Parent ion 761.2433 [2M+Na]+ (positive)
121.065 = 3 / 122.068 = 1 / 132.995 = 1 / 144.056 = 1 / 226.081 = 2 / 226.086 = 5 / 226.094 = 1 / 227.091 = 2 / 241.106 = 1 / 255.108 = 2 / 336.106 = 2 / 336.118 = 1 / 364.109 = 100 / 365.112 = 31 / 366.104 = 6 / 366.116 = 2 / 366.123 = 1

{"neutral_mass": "369.1259", "formula": "C18H19N5O2S", "groups": "amide, methoxy, benzene ring, thiophene", "smiles": "COc1ccc(CN(C(=O)Cn2nnc(-c3cccs3)n2)C2CC2)cc1", "name": "N-cyclopropyl-N-[(4-methoxyphenyl)methyl]-2-[5-(thiophen-2-yl)-2H-1,2,3,4-tetrazol-2-yl]acetamide", "instrument": "Bruker timsTOF Pro 2", "collision_energy": "60 eV", "ccs": "259.6"}
